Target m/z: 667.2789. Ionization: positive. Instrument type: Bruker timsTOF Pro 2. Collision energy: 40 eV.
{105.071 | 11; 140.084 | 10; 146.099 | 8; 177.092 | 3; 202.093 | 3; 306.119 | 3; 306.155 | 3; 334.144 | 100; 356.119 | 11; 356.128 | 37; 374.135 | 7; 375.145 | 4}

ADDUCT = [2M+H]+
NEUTRAL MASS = 333.1365
FORMULA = C21H19NO3
SMILES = Cc1ccc(CN(C(=O)c2cc(=O)c3ccccc3o2)C2CC2)cc1
